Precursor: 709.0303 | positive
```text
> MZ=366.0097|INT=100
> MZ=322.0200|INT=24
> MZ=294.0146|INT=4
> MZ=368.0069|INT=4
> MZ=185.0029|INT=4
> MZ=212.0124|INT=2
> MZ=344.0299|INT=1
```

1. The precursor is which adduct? [2M+Na]+
2. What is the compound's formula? C14H9N5O2S2
3. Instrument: Bruker timsTOF Pro 2
4. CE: stepped 20/40/60 eV
5. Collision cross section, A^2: 247.2
